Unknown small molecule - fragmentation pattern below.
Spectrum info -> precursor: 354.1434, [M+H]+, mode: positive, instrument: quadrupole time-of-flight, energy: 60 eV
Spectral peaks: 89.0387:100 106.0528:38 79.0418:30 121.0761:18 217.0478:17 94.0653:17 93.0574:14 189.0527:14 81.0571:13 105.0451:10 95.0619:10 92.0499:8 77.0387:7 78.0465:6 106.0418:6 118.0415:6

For [M+H]+ the neutral molecule weighs 354.1434 - 1.0073 = 353.1361.
Formula: C17H18F3N3O2, +2.9 ppm, RDBE 9 (one of 68 candidates at 10 ppm).
How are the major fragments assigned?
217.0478 C10H8F3O2+, loss of C7H11N3
189.0527 C9H8F3O+, loss of C8H11N3O
121.0761 C7H9N2+, loss of C10H10F3NO2
106.0528 C6H6N2+, loss of C11H13F3NO2
105.0451 C6H5N2+, loss of C11H14F3NO2
94.0653 C6H8N+, loss of C11H11F3N2O2
93.0574 C6H7N+, loss of C11H12F3N2O2
89.0387 C7H5+, loss of C10H14F3N3O2
79.0418 C5H5N+, loss of C12H14F3N2O2
Proposed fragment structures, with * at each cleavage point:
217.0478 *C(=O)c1ccc(COCC(F)(F)F)cc1
189.0527 *c1ccc(COCC(F)(F)F)cc1
121.0761 *c1ccc(N(C)C)cn1
89.0387 *Cc1ccc(*)cc1
Solution: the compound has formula C17H18F3N3O2 and SMILES c1cc(N(C)C)cnc1NC(=O)c1ccc(COCC(F)(F)F)cc1.
